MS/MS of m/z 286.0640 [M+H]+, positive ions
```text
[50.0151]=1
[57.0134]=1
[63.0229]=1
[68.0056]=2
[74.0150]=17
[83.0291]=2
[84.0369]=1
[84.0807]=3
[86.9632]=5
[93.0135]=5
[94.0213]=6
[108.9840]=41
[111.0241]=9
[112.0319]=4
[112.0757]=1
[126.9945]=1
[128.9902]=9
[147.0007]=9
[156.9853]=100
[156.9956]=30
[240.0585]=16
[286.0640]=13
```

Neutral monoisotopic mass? 285.0568. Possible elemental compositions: C13H13ClFNO3 (-0.3 ppm), C11H15ClF3NS (+0.5 ppm), C9H12ClN7S (+1.3 ppm), C6H13ClFN7OS (-2.7 ppm), C22H7N (-3.9 ppm); 20 CHNOPSFCl formulas within 5 ppm. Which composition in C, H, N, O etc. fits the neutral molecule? C13H13ClFNO3. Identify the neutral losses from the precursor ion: CH2O2 (formic acid (or H2O + CO)) to 240.0585. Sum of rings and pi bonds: 7. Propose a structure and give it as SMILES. CC1(C(=O)O)CCN(C(=O)c2ccc(Cl)cc2F)C1. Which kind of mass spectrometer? Orbitrap ID-X, MSn scans merged into one pseudo-MS2. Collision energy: NCE 20/30/40/60 merged.
